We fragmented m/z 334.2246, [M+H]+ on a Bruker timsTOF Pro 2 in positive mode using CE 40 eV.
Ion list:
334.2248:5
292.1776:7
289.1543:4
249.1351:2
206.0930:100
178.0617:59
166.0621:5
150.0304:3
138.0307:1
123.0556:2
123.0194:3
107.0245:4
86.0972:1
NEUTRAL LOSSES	C3H6 (propene) to 292.1776
FORMULA	C17H27N5O2
SMILES	CCn1cc(C#N)c(=O)n(CCCN2CCN(C(C)C)CC2)c1=O
